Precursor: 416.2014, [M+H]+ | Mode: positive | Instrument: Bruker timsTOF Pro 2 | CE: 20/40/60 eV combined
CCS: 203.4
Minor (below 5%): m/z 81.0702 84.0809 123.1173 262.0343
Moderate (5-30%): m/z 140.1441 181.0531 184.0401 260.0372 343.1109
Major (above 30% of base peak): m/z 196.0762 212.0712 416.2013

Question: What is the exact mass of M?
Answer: 415.1930
Question: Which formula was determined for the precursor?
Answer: C22H30N3O3S+
Question: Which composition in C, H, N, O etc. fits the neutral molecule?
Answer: C22H29N3O3S
Question: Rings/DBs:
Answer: 10
Question: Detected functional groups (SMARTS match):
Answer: lactam; secondary amine; sulfonamide; benzene ring; piperidine
Question: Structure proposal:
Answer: CCN1C(=O)c2cccc3c(S(=O)(=O)NC4CC(C)(C)NC(C)(C)C4)ccc1c23
